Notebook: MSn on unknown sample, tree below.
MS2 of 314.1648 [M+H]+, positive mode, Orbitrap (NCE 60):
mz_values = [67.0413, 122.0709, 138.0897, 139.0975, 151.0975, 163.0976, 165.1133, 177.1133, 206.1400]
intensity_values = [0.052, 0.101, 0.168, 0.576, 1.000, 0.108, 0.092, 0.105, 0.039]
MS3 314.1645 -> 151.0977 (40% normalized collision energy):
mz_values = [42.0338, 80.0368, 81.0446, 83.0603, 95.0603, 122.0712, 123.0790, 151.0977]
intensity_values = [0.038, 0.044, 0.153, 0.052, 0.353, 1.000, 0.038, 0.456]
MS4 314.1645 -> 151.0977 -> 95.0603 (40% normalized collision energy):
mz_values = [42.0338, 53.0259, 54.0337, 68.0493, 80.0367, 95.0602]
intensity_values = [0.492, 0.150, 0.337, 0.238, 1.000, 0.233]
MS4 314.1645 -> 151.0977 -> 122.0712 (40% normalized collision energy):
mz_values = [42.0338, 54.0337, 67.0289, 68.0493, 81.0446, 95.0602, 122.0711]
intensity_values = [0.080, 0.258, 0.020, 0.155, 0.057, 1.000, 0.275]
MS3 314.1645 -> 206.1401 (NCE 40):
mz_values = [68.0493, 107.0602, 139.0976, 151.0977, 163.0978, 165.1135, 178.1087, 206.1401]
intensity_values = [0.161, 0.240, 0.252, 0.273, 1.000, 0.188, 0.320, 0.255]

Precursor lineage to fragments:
C13H24N5O2S+ -(C6H13NO2S)-> C7H11N4+ -(C2H4N2)-> C5H7N2+
C13H24N5O2S+ -(C6H13NO2S)-> C7H11N4+ -(CH3N)-> C6H8N3+
C13H24N5O2S+ -(C3H8O2S)-> C10H16N5+
1. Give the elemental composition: C13H23N5O2S
2. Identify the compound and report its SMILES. CCCS(=O)(=O)N1CCN(c2cc(N(C)C)cnn2)CC1
